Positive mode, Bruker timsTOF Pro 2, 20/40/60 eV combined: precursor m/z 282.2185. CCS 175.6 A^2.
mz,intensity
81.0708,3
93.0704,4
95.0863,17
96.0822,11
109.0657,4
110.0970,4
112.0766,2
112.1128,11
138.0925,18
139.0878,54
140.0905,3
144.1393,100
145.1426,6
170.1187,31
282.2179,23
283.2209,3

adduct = [M+H]+
formula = C15H27N3O2
groups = methoxy, primary amine, urea, piperidine
name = N-{1-aminospiro[2.3]hexan-5-yl}-4-(2-methoxyethyl)piperidine-1-carboxamide
smiles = COCCC1CCN(C(=O)NC2CC3(C2)CC3N)CC1
